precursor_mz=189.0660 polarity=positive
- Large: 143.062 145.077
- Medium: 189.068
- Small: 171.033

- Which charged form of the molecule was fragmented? [M+H]+
- What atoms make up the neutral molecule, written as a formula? C10H8N2O2
- Give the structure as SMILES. c1cccc2nc(C)c(C(=O)O)nc12
- Compound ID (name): 3-methylquinoxaline-2-carboxylic acid
- Instrument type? Orbitrap ID-X
- Collision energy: NCE 20%
